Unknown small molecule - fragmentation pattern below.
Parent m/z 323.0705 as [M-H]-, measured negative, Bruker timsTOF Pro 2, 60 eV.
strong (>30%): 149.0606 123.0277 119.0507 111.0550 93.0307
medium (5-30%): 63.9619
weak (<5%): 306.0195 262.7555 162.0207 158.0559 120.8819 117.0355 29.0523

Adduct [M-H]- -> M = 323.0705 + 1.0073 = 324.0778 Da
Mass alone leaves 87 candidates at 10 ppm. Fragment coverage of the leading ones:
C14H16N2O5S -0.7 ppm, 97%
C12H10F2N6O3 -1.4 ppm, 91%
C9H17ClN6O3S +2.0 ppm, 97%
C11H14F2N2O7 +2.7 ppm, 91%
C11H17FN2O6S -4.2 ppm, 97%
Tie-break: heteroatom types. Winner C14H16N2O5S (-0.7 ppm, RDBE 8); runner-up C9H17ClN6O3S needs more element kinds.
Peak-by-peak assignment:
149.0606 C9H9O2-, loss of C5H6N2O3S
123.0277 C7H7S-, loss of C7H8N2O5
119.0507 C8H7O-, loss of C6H8N2O4S
111.0550 C5H7N2O-, loss of C9H8O4S
63.9619 O2S-, loss of C14H15N2O3
The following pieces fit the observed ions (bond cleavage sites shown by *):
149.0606 *c1cc(C)c(C)c(C(=O)O)c1
111.0550 *Nc1cnoc1CC
These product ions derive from CCc1oncc1NS(=O)(=O)c1cc(C)c(C)c(C(=O)O)c1, molecular formula C14H16N2O5S.
